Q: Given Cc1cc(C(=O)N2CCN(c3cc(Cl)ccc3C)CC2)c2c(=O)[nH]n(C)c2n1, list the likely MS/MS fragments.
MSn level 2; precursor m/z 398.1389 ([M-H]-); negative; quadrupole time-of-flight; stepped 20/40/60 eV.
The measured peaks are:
strong (>30%): 147.044 398.139
medium (5-30%): 140.027 161.059 162.067 166.006 216.065 231.089 311.071 329.082
weak (<5%): 235.065 383.116
CCS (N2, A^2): 201.5
